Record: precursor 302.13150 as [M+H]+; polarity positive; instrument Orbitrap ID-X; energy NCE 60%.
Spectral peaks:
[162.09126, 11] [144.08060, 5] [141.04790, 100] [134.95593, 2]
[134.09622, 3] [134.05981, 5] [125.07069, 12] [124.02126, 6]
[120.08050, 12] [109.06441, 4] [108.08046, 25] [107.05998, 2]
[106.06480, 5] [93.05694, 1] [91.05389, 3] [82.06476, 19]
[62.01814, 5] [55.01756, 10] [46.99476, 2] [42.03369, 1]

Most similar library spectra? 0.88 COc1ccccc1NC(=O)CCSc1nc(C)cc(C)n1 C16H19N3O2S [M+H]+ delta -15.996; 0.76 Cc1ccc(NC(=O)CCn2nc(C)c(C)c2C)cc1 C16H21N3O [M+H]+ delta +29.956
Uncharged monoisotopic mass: 301.1249
Candidate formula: C16H19N3OS
PRECURSOR_FORMULA: C16H20N3OS+
Any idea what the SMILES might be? Cc1cccc(NC(=O)CCSc2nc(C)cc(C)n2)c1
